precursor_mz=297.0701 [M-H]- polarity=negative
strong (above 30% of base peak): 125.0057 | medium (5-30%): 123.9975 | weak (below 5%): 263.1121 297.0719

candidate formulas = C16H14N2O2S (-0.7 ppm), C16H11F5 (-2.4 ppm), C17H15O3P (+5.0 ppm), C9H19N2O5PS (+7.2 ppm), C12H14N2O7 (-9.1 ppm); 51 CHNOPSFCl formulas within 10 ppm
formula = C16H14N2O2S
fragments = 125.0057 C6H5OS-, 123.9975 C6H4OS-
groups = phenol, thioether, benzene ring
name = 2-{[(5-benzyl-1,3,4-oxadiazol-2-yl)methyl]sulfanyl}phenol
smiles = Oc1ccccc1SCc1nnc(Cc2ccccc2)o1
instrument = Bruker timsTOF Pro 2
collision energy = 20 eV
ccs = 237.6
